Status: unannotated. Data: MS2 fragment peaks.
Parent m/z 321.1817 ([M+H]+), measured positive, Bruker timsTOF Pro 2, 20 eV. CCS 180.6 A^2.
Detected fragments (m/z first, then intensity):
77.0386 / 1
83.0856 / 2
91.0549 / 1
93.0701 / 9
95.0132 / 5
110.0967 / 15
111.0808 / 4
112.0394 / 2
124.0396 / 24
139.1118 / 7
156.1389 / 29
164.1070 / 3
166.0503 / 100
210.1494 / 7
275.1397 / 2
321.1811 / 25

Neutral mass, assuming [M+H]+: 321.1817 - 1.0073 = 320.1744 Da.
Formula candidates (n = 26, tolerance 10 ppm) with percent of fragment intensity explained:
C17H24N2O4 +2.5 ppm, 99%
C15H26F2N2OS +3.2 ppm, 82%
C12H25ClN6O2 +5.2 ppm, 84%
C8H23F3N8S +8.0 ppm, 53%
The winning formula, C17H24N2O4, shows a +2.5 ppm deviation and RDBE 7.
My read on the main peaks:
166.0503 C8H8NO3+, loss of C9H17NO
156.1389 C9H18NO+, loss of C8H7NO3
124.0396 C6H6NO2+, loss of C11H19NO2
110.0967 C7H12N+, loss of C10H13NO4
93.0701 C7H9+, loss of C10H16N2O4
Structure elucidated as CCOC1CC(NC(=O)CCNC(=O)c2ccco2)C12CCC2; its formula is C17H24N2O4.
